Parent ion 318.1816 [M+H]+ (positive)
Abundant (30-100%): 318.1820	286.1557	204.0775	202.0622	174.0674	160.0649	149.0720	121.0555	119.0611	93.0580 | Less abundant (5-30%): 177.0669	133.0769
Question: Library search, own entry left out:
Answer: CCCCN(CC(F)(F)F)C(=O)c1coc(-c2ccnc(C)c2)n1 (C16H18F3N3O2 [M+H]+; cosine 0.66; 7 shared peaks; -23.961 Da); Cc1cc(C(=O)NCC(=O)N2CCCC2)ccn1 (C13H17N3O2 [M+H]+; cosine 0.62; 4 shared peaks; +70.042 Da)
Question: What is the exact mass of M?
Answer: 317.1739
Question: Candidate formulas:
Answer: C9H25ClFN7O2 (+0.3 ppm), C17H23N3O3 (+1.2 ppm), C12H26F3N3OS (-1.7 ppm), C14H24FN3O4 (-2.4 ppm); 22 CHNOPSFCl formulas within 10 ppm
Question: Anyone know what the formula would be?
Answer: C17H23N3O3
Question: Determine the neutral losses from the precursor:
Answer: CH4O (methanol) to 286.1557
Question: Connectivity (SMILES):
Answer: COC(CNC(=O)c1coc(-c2ccnc(C)c2)n1)CC(C)C
Question: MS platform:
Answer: Bruker timsTOF Pro 2
Question: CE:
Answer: 40 eV
Question: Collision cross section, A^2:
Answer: 191.3
